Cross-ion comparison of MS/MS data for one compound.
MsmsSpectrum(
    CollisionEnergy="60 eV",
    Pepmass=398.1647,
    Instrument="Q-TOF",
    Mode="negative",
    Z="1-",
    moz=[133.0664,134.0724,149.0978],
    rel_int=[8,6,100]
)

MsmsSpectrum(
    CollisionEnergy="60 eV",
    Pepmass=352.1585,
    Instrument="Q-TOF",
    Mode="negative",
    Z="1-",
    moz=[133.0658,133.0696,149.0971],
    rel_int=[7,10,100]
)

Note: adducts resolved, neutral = 353.1665 from 398.1647 as [M+HCOO]-, 353.1658 from 352.1585 as [M-H]-.
MolecularFormula: C18H27NO4S
Which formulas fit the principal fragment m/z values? from the [M+HCOO]- precursor, 149.0978 C10H13O-, 134.0724 C9H10O-, 133.0664 C9H9O-
Propose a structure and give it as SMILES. CC(C)(C)c1ccc(OCCNC(=O)CC2CCS(=O)(=O)C2)cc1
Proposed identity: N-[2-(4-tert-butylphenoxy)ethyl]-2-(1,1-dioxo-1lambda6-thiolan-3-yl)acetamide
